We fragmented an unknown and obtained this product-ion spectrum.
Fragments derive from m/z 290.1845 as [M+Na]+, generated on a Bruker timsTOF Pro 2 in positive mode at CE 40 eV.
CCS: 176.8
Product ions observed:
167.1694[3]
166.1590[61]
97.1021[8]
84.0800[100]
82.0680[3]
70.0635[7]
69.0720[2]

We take [M+Na]+, so the intact neutral weighs 290.1845 - 22.9892 = 267.1953 Da.
Exam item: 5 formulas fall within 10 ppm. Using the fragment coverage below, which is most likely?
C7H25N9S -0.3 ppm, 63%
C14H25N3O2 +2.3 ppm, 96%
C9H26ClN7 +5.5 ppm, 0%
C7H22FN9O +8.0 ppm, 63%
Checked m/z 166.1590 again - fits C11H20N+ under C14H25N3O2, nothing fits under C7H25N9S.
Highest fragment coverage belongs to C14H25N3O2, which deviates by +2.3 ppm and has RDBE 4.
So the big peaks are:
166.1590 C11H20N+, loss of C3H5N2NaO2
97.1021 C7H13+, loss of C7H12N3NaO2
84.0800 C5H10N+, loss of C9H15N2NaO2
70.0635 C4H8N+, loss of C10H17N2NaO2
What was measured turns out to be C(N)(=O)NC(=O)CCN(CC=C)CC1CCCCC1, i.e. C14H25N3O2.
